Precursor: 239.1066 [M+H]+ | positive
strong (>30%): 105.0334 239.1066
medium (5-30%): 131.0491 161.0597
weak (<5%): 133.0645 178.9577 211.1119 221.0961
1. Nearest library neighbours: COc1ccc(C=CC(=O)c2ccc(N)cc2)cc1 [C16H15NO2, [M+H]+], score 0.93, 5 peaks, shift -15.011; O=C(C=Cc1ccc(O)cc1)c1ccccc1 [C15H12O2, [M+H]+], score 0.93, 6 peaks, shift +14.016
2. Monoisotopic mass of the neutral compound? 238.0994
3. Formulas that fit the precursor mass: C16H14O2 (-0.2 ppm), C8H16ClFN4O (-1.4 ppm), C9H14N6S (-3.1 ppm), C11H15ClN4 (+3.4 ppm), C10H20Cl2N2 (-4.3 ppm); 9 CHNOPSFCl formulas within 5 ppm
4. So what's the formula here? C16H14O2
5. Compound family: Phenylpropanoids and polyketides / Linear 1,3-diarylpropanoids
6. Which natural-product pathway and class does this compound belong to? Shikimates and Phenylpropanoids > Flavonoids > Chalcones
7. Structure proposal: COc1ccc(C=CC(=O)c2ccccc2)cc1
8. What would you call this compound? 4-Methoxychalcone
9. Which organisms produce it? Ficus lyrata
10. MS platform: Orbitrap ID-X
11. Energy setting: NCE 20%
